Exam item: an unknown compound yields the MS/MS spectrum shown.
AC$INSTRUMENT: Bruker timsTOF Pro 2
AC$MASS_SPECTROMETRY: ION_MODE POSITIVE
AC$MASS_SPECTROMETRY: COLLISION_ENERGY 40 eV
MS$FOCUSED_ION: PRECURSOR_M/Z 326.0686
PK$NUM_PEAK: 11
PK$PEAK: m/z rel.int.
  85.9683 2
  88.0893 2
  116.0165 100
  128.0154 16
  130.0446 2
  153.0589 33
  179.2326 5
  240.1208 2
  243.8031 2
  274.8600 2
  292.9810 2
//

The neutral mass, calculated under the [M+Na]+ assumption, is 326.0686 - 22.9892 = 303.0794 Da.
Accurate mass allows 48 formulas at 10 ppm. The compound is C13H13N5O2S (+1.3 ppm, 10 rings plus double bonds).
Key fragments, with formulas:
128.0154 C5H6NOS+, loss of C8H7N4NaO
116.0165 C4H6NOS+, loss of C9H7N4NaO
Bond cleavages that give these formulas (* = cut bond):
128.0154 *Cn1c(C)csc1=O
116.0165 *n1c(C)csc1=O
Compound: 4-methyl-3-{2-[3-(5-methylpyrimidin-2-yl)-1,2,4-oxadiazol-5-yl]ethyl}-2,3-dihydro-1,3-thiazol-2-one. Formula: C13H13N5O2S. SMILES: c1(C)cnc(-c2noc(CCn3c(C)csc3=O)n2)nc1.
